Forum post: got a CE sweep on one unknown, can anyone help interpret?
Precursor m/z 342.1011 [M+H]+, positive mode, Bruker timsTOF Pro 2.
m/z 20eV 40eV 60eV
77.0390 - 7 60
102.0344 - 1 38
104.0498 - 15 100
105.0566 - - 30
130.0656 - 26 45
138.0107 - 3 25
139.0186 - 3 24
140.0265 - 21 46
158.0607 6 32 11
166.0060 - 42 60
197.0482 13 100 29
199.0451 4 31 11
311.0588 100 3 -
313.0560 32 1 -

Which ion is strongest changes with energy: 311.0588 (C17H12ClN2O2+) at the low end, 104.0498 (C7H6N+) at the high end.
Formula	C18H16ClN3O2
Smiles	N(Cc1cc(-c2ccccc2)no1)c1ccc(C(=O)NC)c(Cl)c1
